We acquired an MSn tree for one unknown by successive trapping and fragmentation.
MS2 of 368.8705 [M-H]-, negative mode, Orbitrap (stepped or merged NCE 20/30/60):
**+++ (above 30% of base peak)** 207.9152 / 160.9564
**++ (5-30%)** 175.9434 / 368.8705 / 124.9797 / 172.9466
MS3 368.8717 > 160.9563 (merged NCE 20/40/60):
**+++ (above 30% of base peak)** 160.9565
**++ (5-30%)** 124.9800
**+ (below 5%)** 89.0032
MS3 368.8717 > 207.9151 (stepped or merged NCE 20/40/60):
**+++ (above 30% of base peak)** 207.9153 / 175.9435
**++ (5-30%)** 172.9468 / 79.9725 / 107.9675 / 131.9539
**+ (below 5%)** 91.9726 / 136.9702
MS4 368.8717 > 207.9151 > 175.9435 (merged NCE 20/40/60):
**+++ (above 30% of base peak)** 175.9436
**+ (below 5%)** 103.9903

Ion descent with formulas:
C12H5Cl4O3S- -(C6H2Cl2O2S)-> C6H3Cl2O-
C12H5Cl4O3S- -(C6H3Cl2O)-> C6H2Cl2O2S- -(S)-> C6H2Cl2O2-
1. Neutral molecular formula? C12H6Cl4O3S
2. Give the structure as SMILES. [O-][S+](c1cc(Cl)cc(Cl)c1O)c1cc(Cl)cc(Cl)c1O
3. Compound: Bithionoloxide
